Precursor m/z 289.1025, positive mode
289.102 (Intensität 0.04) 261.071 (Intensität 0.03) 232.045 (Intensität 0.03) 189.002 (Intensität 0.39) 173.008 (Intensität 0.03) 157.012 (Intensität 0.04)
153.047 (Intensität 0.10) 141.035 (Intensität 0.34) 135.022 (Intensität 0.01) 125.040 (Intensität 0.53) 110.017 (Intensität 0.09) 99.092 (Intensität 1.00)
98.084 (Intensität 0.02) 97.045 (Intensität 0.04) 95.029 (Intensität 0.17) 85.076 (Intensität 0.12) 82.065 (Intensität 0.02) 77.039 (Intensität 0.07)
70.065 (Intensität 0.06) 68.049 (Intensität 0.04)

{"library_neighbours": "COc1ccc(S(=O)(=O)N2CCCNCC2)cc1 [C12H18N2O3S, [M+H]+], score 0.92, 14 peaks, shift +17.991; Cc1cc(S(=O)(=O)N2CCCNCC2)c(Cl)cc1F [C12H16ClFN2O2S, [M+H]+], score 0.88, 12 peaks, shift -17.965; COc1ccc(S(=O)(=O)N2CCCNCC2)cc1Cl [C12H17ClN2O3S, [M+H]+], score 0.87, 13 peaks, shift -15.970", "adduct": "[M+H]+", "neutral_mass": "288.0944", "formula": "C12H17FN2O3S", "fragments": "189.002 C7H6FO3S+, 125.040 C7H6FO+, 99.092 C5H11N2+", "name": "1-(3-fluoro-4-methoxybenzenesulfonyl)-1,4-diazepane", "smiles": "COc1ccc(S(=O)(=O)N2CCCNCC2)cc1F", "instrument": "Bruker timsTOF Pro 2", "collision_energy": "40 eV", "ccs": "164.6"}
